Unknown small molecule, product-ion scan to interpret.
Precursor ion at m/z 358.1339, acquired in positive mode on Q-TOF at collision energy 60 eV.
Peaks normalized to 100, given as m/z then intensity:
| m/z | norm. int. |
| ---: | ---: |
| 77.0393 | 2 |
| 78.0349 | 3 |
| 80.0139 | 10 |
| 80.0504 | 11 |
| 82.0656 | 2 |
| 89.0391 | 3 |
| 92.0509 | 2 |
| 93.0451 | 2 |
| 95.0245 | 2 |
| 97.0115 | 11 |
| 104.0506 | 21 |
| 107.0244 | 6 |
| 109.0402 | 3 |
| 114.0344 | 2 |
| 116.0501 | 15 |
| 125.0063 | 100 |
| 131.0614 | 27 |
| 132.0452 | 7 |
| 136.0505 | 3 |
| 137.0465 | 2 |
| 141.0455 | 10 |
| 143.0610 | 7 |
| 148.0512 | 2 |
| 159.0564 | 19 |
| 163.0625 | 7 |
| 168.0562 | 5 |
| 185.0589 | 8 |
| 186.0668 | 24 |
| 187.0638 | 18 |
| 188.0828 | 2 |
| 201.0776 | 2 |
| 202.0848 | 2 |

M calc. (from [M+H]+): 358.1339 - 1.0073 = 357.1266 Da
There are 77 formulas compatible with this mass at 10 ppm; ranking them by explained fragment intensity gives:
C17H19N5O2S +1.9 ppm, 100%
C9H15F4N9O2 -5.2 ppm, 100%
C12H20ClN9S +4.3 ppm, 98%
Equally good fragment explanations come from C17H19N5O2S and C9H15F4N9O2. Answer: C17H19N5O2S, with +1.9 ppm error and RDBE 11.
Identify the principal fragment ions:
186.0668 C10H8N3O+, loss of C7H12N2OS
163.0625 C7H7N4O+, loss of C10H13NOS
125.0063 C6H5OS+, loss of C11H15N5O
97.0115 C5H5S+, loss of C12H15N5O2
80.0504 C5H6N+, loss of C12H14N4O2S
This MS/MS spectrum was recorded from c12c(C)noc1ncnc2N1CCC(NC(=O)c2ccc(C)s2)CC1, which has the formula C17H19N5O2S.
